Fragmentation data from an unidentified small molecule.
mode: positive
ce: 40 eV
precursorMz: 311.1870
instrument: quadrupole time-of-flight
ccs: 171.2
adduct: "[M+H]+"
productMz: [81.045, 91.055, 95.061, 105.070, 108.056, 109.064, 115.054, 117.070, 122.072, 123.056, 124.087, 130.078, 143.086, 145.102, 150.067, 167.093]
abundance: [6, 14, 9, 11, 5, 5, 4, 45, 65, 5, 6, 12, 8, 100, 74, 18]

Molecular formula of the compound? C18H22N4O. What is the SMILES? CN(CC(=O)NC1CCCCc2ccccc21)c1cnccn1. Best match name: 2-[methyl(pyrazin-2-yl)amino]-N-{6,7,8,9-tetrahydro-5H-benzo[7]annulen-5-yl}acetamide.
